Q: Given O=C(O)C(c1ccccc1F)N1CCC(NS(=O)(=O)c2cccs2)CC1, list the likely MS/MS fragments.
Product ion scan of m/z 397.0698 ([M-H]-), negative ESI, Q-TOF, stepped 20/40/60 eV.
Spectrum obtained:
82.995 71 C4H3S-
146.958 49 C4H3O2S2-
161.970 30
187.985 65 C6H6NO2S2-
243.024 28
353.079 999 C16H18FN2O2S2-
